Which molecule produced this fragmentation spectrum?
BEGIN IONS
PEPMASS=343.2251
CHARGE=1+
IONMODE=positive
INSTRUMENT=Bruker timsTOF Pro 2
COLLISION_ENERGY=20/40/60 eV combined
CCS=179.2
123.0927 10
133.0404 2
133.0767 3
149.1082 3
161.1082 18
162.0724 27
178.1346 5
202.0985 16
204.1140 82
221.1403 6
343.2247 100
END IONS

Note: [M+H]+ assumed; M = 343.2251 - 1.0073 = 342.2178 Da.
25 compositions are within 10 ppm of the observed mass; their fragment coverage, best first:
C18H26N6O +3.0 ppm, 84%
C13H26F4N6 +6.8 ppm, 62%
C20H29F3O +2.3 ppm, 60%
C22H30O3 -4.9 ppm, 60%
The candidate C18H26N6O wins on explained fragment intensity; error +3.0 ppm, RDBE 9.
Peak-by-peak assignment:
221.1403 C11H17N4O+, loss of C7H10N2
204.1140 C11H14N3O+, loss of C7H13N3
202.0985 C11H12N3O+, loss of C7H15N3
161.1082 C10H13N2+, loss of C8H14N4O
123.0927 C7H11N2+, loss of C11H16N4O
Substructures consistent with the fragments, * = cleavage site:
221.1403 *NC(=O)NCc1ccc(N2CCCC2)nc1
204.1140 *C(=O)NCc1ccc(N2CCCC2)nc1
202.0985 *C(=O)NCc1ccc(N2CCCC2)nc1
161.1082 *Cc1ccc(N2CCCC2)nc1
Annotated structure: 3-[1-(1,5-dimethyl-1H-pyrazol-4-yl)ethyl]-1-{[6-(pyrrolidin-1-yl)pyridin-3-yl]methyl}urea (C18H26N6O), Cc1c(C(C)NC(=O)NCc2ccc(N3CCCC3)nc2)cnn1C
